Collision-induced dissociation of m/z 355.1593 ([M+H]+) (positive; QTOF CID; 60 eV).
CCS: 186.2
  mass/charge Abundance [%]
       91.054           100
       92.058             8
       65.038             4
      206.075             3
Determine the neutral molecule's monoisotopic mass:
354.1514
Give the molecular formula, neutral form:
C19H22N4OS
Which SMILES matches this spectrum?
O=C1CC2(CCCN(c3cncc(SCc4ccccc4)n3)C2)CN1
